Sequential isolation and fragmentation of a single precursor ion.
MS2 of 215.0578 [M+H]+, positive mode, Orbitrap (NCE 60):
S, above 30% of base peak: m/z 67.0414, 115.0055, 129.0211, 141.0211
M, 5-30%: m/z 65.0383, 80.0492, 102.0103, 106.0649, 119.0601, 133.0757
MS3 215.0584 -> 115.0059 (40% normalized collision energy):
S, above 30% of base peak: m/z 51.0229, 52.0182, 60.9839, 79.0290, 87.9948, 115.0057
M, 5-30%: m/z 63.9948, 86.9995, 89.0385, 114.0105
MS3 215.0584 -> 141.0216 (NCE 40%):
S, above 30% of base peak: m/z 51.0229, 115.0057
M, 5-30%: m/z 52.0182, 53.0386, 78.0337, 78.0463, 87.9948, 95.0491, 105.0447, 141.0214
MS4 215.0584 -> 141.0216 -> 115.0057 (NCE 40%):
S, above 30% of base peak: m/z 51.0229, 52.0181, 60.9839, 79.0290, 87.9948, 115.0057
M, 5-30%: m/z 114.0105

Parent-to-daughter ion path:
C9H12ClN2O2+ -(C5H8O2)-> C4H4ClN2+
C9H12ClN2O2+ -(C3H6O2)-> C6H6ClN2+ -(C2H2)-> C4H4ClN2+
- Give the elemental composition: C9H11ClN2O2
- Suggested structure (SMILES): C1CC1c1nn(C(C)C(=O)O)cc1Cl
